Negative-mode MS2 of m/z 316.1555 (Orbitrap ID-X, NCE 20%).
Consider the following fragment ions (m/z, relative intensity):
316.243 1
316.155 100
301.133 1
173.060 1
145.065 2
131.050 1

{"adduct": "[M-H]-", "formula": "C18H23NO4", "smiles": "c1ccccc1C1C(C(C)=O)=C(O)C(=O)N1CCCOC(C)C"}
